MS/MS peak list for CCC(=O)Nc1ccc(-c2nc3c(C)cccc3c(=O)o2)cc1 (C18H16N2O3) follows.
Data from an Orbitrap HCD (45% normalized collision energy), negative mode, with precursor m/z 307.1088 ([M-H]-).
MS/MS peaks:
117.045=94;
173.071=999;
251.082=65;
307.108=213
